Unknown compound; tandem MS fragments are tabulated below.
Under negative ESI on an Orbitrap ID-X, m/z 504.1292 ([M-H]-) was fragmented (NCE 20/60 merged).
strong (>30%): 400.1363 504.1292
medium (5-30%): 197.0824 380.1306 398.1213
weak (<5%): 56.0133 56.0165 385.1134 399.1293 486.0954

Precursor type [M-H]-; M(neutral) = 504.1292 + 1.0073 = 505.1365 Da.
Mass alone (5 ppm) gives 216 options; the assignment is C26H21F2N5O2S, error -3.8 ppm, RDBE 18.
Assigned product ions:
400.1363 C23H16F2N5-, loss of C3H4O2S
380.1306 C23H15FN5-, loss of C3H5FO2S
Explained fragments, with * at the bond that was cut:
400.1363 *Nc1cc(-c2ccc(F)cc2F)cc(-n2cnc3cc(-c4cnn(C)c4)ccc32)c1
We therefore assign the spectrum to Cn1cc(-c2ccc3c(c2)ncn3-c2cc(NS(=O)(=O)C3CC3)cc(-c3ccc(F)cc3F)c2)cn1, a compound of formula C26H21F2N5O2S.
Chemical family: Phenylbenzimidazoles
